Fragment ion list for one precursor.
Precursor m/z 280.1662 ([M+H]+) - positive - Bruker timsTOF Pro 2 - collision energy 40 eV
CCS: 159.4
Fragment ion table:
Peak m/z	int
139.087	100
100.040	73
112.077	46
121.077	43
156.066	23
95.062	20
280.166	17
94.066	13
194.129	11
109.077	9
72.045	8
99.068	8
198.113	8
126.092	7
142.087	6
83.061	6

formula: C14H21N3O3
smiles: Cc1cnn(CC2CN(C3CC(C)OC3=O)CCO2)c1
